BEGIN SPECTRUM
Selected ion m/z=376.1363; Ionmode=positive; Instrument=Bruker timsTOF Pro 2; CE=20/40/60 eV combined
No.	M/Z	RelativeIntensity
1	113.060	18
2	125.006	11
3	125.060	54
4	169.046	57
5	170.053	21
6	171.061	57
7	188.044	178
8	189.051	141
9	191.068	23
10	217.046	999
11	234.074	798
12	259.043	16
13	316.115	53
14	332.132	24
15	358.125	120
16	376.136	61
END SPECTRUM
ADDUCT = [M+H]+
CANDIDATE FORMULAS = C20H19F2NO4 (+2.2 ppm), C9H23Cl2N9O3 (-2.8 ppm), C10H26ClN7O2S2 (+3.3 ppm), C23H18FNO3 (+5.2 ppm), C20H20ClF2N3 (-6.3 ppm); 99 CHNOPSFCl formulas within 10 ppm
FORMULA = C20H19F2NO4
FRAGMENTS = 358.125 C20H18F2NO3+, 234.074 C13H10F2NO+, 217.046 C13H7F2O+, 189.051 C12H7F2+, 188.044 C12H6F2+
SMILES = O=C(O)CC1(NC(=O)c2ccc(-c3ccc(F)cc3)cc2F)CCOCC1
NAME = 2-(4-{3,4'-difluoro-[1,1'-biphenyl]-4-amido}oxan-4-yl)acetic acid
